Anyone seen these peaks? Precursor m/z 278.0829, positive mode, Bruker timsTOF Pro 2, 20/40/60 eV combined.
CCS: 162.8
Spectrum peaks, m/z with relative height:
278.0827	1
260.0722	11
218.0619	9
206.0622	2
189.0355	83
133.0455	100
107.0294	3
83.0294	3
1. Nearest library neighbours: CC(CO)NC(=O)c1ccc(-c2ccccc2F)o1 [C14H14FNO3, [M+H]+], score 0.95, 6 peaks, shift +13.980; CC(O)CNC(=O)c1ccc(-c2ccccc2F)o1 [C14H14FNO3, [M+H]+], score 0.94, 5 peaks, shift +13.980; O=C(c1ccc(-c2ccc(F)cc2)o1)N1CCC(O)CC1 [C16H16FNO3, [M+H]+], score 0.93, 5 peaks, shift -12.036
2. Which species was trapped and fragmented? [M+H]+
3. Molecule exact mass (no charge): 277.0750
4. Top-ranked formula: C14H12FNO4
5. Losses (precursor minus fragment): H2O (water) to 260.0722; C2H4O2 (acetic acid) to 218.0619
6. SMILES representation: O=C(O)CCNC(=O)c1ccc(-c2ccc(F)cc2)o1
